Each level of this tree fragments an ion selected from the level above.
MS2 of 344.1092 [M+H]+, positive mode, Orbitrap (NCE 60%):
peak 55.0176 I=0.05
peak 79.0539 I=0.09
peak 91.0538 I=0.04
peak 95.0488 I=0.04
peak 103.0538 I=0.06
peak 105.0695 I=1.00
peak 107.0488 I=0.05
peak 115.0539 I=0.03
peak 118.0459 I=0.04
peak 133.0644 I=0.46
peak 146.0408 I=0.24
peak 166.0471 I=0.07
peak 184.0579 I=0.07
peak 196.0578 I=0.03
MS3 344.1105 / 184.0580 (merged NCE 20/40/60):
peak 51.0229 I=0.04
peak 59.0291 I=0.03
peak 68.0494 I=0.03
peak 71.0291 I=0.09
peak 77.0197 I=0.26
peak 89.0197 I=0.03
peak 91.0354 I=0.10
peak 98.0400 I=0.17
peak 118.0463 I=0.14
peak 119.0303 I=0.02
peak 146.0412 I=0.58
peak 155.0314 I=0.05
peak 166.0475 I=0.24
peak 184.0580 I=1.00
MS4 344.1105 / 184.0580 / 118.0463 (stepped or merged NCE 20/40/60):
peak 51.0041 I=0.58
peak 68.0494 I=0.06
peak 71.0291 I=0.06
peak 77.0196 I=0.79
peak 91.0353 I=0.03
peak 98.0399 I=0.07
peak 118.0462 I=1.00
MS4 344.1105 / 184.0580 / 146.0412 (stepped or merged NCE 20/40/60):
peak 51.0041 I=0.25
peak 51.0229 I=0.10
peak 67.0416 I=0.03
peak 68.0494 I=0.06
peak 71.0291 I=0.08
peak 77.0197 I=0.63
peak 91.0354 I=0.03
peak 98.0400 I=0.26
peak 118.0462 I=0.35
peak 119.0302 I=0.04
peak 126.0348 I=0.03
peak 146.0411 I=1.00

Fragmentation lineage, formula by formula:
C16H17F3NO4+, minus C10H8O2 gives C6H9F3NO2+, minus CH3FO2 gives C5H6F2N+
C16H17F3NO4+, minus C10H8O2 gives C6H9F3NO2+, minus FH3O gives C6H6F2NO+
What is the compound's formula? C16H16F3NO4. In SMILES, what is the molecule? c1cccc2c1CC(C(=O)N1CCC(C(=O)O)(C(F)(F)F)C1)CO2.
